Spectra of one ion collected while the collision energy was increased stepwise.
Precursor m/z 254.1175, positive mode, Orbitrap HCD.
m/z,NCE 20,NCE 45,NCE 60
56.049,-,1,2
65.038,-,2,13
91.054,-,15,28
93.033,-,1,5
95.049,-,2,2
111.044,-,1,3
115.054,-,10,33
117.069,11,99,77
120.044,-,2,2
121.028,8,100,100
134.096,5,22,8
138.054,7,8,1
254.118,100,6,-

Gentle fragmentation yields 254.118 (C16H16NO2+) as the main ion, while stronger fragmentation makes 121.028 (C7H5O2+) the main ion.
Question: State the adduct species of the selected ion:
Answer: [M+H]+
Question: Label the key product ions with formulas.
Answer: 134.096 C9H12N+; 121.028 C7H5O2+; 117.069 C9H9+; 115.054 C9H7+; 91.054 C7H7+; 65.038 C5H5+
Question: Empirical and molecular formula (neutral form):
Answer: C16H15NO2
Question: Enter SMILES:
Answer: Oc1ccccc1C1=NC(Cc2ccccc2)CO1
